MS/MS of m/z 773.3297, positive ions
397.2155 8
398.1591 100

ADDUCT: [2M+Na]+
FORMULA: C21H21N5O2
PRECURSOR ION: C42H42N10NaO4+
INSTRUMENT: Bruker timsTOF Pro 2
COLLISION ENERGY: 20/40/60 eV combined
CCS: 271.5
